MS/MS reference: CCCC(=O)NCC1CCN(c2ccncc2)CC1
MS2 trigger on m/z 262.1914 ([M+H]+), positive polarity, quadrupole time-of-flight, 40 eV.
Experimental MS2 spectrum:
strong (>30%): 107.0614 108.0690 175.1239 192.1507 262.1924
medium (5-30%): 121.0770 133.0775 161.1082
CCS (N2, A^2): 167.9
